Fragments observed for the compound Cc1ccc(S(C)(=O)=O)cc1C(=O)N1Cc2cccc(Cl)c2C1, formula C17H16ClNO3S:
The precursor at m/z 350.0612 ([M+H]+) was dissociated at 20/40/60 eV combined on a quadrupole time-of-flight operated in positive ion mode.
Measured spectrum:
Short (below 5%): [89.0396 [C7H5+] / 153.0105 / 77.0396 [C6H5+] / 118.0422 / 152.0270 [C8H7ClN+]]
Medium (5-30%): [107.0499 / 180.0219 [C9H7ClNO+] / 117.0579 [C8H7N+] / 169.0327 [C8H9O2S+] / 91.0548 [C7H7+] / 271.0765 / 119.0497 [C8H7O+] / 125.0159 [C7H6Cl+] / 90.0470 [C7H6+]]
Tall (above 30% of base peak): [350.0621 [C17H17ClNO3S+] / 197.0275 [C9H9O3S+]]
